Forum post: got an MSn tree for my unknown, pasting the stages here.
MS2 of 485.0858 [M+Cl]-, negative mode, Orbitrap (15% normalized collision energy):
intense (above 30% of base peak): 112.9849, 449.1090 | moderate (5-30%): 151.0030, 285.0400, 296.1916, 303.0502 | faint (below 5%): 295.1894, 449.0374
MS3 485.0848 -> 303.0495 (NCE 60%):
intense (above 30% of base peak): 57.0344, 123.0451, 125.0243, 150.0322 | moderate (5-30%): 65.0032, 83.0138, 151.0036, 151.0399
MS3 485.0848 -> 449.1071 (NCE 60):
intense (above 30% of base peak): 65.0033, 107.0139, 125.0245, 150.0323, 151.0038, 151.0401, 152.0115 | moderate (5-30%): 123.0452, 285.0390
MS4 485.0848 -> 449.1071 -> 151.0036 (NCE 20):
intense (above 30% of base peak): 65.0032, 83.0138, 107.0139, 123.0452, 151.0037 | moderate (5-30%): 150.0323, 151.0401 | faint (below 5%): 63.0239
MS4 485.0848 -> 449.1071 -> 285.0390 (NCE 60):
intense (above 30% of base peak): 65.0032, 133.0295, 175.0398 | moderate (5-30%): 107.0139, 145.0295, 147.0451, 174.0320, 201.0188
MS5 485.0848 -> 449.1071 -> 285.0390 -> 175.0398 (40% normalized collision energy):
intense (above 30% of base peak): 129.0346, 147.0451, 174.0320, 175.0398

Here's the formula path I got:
C21H22ClO11- -(ClH)-> C21H21O11- -(C14H18O7)-> C7H3O4-
C21H22ClO11- -(ClH)-> C21H21O11- -(C6H12O5)-> C15H9O6- -(C5H2O3)-> C10H7O3-
1. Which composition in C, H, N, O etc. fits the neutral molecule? C21H22O11
2. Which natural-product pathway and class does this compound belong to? Shikimates and Phenylpropanoids / Flavonoids
3. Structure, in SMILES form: CC1OC(OC2C(=O)c3c(O)cc(O)cc3OC2c2ccc(O)c(O)c2)C(O)C(O)C1O
4. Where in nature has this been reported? Smilax glabra, Vitis vinifera, Hypericum perforatum, Engelhardia roxburghiana and others
